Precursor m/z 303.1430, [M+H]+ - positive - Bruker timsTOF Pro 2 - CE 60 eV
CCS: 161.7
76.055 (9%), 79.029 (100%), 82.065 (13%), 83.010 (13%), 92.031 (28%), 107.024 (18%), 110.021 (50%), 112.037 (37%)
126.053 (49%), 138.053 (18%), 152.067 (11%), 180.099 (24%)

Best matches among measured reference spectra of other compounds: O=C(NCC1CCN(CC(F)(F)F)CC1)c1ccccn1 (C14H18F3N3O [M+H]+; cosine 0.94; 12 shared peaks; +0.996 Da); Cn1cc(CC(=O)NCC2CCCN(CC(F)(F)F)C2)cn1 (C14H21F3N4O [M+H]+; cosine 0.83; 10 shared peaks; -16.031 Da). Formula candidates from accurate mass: C13H17F3N4O (+0.9 ppm), C10H19ClN8O (-4.3 ppm), C12H22ClF3N2O (-5.1 ppm), C10H18N6O5 (+6.1 ppm), C15H18N4O3 (-7.2 ppm); 34 CHNOPSFCl formulas within 10 ppm. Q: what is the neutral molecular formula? C13H17F3N4O. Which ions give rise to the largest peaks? 126.053 C4H7F3N+; 110.021 C3H3F3N+; 79.029 C4H3N2+. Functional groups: amide, tertiary amine, piperidine, trifluoromethyl. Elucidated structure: O=C(NCC1CCN(CC(F)(F)F)CC1)c1cnccn1.
